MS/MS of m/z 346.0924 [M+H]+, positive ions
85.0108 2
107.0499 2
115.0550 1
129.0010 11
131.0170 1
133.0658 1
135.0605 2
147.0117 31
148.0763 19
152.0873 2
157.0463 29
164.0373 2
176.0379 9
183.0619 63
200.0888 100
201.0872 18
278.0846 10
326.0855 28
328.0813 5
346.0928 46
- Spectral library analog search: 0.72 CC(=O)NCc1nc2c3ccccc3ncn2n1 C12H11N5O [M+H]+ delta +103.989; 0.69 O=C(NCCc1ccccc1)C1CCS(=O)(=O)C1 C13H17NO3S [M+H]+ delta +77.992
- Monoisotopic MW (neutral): 345.0846
- Candidate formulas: C15H17F2NO4S (+1.4 ppm), C8H12ClF4N9 (+3.2 ppm), C11H16N5O6P (+3.8 ppm), C12H16ClF4N3O2 (-4.6 ppm); 84 CHNOPSFCl formulas within 10 ppm
- Predicted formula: C15H17F2NO4S
- Structural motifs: amide; sulfone; benzene ring
- Predicted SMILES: O=C(NC1CC1c1ccc(OC(F)F)cc1)C1CCS(=O)(=O)C1
- MS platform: Bruker timsTOF Pro 2
- CE: 20 eV
- CCS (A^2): 179.6
